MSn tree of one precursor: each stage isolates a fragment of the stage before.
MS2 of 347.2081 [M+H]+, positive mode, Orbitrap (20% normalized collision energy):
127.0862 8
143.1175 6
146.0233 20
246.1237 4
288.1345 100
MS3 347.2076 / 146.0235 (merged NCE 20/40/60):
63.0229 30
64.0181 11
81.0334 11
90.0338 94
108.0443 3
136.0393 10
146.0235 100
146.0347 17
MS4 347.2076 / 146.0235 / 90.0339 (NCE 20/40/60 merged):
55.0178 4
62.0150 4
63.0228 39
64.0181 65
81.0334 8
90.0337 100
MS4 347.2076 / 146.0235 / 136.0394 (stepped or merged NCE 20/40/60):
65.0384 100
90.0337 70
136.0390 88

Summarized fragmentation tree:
C18H27N4O3+, minus C10H23N3O gives C8H4NO2+, minus C2O2 gives C6H4N+
- Formula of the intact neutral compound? C18H26N4O3
- Output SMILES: c1(NC(=O)N2CCCN(C(C)=O)CC2)ccc(C(=O)NC(C)C)cc1
